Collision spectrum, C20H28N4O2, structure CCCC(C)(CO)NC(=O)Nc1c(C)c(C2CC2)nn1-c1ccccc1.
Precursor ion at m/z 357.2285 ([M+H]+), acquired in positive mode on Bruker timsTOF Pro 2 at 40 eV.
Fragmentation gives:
{"mz_values": [240.1137, 214.1344, 197.1077, 186.1039, 173.0963, 132.0687, 130.0660, 118.0660], "intensity_values": [41, 100, 4, 3, 9, 5, 9, 4], "label": ["C14H14N3O+", "C13H16N3+", "C13H13N2+", "C11H12N3+", "", "", "", ""]}
